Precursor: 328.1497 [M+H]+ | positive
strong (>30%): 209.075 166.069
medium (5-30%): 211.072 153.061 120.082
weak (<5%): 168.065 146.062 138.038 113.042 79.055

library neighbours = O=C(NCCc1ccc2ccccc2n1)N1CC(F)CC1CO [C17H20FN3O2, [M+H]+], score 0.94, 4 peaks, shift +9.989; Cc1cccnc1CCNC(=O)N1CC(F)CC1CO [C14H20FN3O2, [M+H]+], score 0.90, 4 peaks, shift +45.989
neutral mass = 327.1417
formula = C15H22FN3O2S
fragments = 153.061 C8H11NS+, 138.038 C7H8NS+, 120.082 C5H11FNO+
groups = alcohol; urea; pyrrolidine; thiazole
smiles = O=C(NCCc1nc2c(s1)CCCC2)N1CCC(F)(CO)C1
instrument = Bruker timsTOF Pro 2
collision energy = 40 eV
ccs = 179.7
